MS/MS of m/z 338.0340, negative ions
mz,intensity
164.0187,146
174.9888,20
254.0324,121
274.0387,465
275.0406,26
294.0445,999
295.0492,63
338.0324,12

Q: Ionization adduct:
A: [M-H]-
Q: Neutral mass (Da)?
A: 339.0411
Q: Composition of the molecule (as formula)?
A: C12H15F2NO4S2
Q: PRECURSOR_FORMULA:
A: C12H14F2NO4S2-
Q: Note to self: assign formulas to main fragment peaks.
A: 294.0445 C11H14F2NO2S2-; 164.0187 C5H7FNO2S-
Q: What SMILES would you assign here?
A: C1(F)(F)CCN(S(=O)(=O)c2sc(C)cc2C)CC1C(=O)O
Q: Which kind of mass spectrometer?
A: Bruker timsTOF Pro 2
Q: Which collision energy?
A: 20 eV
Q: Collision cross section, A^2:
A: 165.4
